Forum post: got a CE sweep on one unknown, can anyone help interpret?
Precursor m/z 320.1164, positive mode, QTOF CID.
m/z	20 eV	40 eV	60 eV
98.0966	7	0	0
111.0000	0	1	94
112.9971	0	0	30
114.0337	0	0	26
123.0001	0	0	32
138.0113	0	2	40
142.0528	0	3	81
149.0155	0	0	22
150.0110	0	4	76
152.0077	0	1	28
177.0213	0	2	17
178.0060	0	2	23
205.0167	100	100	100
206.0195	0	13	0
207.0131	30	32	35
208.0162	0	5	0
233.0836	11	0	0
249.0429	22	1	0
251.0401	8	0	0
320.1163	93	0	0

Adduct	[M+H]+
Fragments	249.0429 C12H10ClN2O2+, 205.0167 C10H6ClN2O+, 177.0213 C9H6ClN2+, 142.0528 C9H6N2+, 111.0000 C6H4Cl+
Formula	C16H18ClN3O2
Smiles	CC1(C)CN(C(=O)c2cnn(-c3cccc(Cl)c3)c2)CCO1
